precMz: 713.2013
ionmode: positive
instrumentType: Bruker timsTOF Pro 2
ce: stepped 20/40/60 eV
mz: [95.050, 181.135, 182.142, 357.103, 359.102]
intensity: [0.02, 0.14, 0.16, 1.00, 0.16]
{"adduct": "[2M+H]+", "neutral_mass": "356.0961", "formula": "C16H21ClN2O3S", "groups": "amide, sulfone, primary amine, benzene ring, pyrrolidine, aryl chloride", "smiles": "NC1CCN(C(=O)C2(S(=O)(=O)c3ccc(Cl)cc3)CCCC2)C1", "name": "(3R)-1-[1-(4-chlorobenzenesulfonyl)cyclopentanecarbonyl]pyrrolidin-3-amine"}
